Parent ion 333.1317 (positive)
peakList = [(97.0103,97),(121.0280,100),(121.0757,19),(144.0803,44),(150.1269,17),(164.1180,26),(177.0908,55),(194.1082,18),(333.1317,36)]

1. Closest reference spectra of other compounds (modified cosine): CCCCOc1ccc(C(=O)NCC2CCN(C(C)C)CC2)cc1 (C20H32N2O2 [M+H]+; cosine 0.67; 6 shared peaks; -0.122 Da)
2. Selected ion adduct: [M+Na]+
3. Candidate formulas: C12H19ClN8 (+1.2 ppm), C17H18N4O2 (-1.6 ppm), C14H24F2O3S (+3.4 ppm); 18 CHNOPSFCl formulas within 5 ppm
4. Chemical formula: C17H18N4O2
5. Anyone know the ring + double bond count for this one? 11
6. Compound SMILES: Cn1cc(CC(=O)NCCn2ncccc2=O)c2ccccc21
7. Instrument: Orbitrap ID-X
8. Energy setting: NCE 45%
